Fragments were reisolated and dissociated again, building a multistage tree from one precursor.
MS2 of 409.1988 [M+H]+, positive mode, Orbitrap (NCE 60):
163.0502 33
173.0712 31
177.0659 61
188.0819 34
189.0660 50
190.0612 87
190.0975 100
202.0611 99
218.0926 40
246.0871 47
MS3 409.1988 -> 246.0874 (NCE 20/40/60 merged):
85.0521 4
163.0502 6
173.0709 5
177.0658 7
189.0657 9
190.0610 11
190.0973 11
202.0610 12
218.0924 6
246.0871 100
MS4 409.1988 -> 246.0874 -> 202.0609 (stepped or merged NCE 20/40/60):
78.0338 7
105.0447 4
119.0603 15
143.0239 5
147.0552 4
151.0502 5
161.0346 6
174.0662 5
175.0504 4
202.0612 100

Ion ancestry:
C21H25N6O3+ -(C9H13N3)-> C12H12N3O3+ -(C2H4O)-> C10H8N3O2+
Question: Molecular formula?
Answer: C21H24N6O3
Question: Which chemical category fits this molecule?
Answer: Diazinanes / Piperazines
Question: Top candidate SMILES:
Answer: Cc1oc2ncnc(N3CCOCC3)c2c1C(=O)N1CCN(c2ccccn2)CC1
Question: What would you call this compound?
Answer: 4-{6-METHYL-5-[4-(PYRIDIN-2-YL)PIPERAZINE-1-CARBONYL]FURO[2,3-D]PYRIMIDIN-4-YL}MORPHOLINE
